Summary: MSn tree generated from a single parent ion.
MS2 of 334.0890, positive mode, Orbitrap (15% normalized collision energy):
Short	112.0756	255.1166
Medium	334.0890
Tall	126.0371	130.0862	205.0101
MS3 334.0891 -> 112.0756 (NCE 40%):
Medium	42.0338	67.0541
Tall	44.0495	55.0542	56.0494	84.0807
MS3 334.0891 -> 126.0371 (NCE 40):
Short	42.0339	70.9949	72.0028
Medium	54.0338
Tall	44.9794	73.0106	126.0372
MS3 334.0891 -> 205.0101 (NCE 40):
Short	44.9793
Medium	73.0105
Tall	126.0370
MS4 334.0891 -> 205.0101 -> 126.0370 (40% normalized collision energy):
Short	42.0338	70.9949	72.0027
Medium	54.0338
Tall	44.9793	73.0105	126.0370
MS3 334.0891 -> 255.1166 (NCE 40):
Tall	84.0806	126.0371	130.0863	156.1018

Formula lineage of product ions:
C12H20N3O4S2+ -(C6H10N2O3S2)-> C6H10NO+
C12H20N3O4S2+ -(C6H12N2O4S)-> C6H8NS+
C12H20N3O4S2+ -(C6H11NO2)-> C6H9N2O2S2+ -(HNO2S)-> C6H8NS+
1. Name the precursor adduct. [M+H]+
2. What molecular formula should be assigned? C12H19N3O4S2
3. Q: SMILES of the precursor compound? Cc1csc(C(C)NS(=O)(=O)N2CCCC(C(=O)O)C2)n1
